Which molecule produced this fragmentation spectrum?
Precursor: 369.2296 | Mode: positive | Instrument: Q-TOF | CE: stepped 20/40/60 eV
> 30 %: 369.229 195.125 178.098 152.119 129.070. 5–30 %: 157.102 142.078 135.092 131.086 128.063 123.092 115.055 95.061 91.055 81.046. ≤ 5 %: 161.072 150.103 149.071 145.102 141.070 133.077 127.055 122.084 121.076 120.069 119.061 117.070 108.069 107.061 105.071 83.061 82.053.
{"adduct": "[M+H]+", "formula": "C21H28N4O2", "groups": "urea, benzene ring, piperidine, imidazole", "smiles": "O=C(NC(CC1CCOC1)c1ccccc1)N1CCCC(c2ncc[nH]2)C1"}
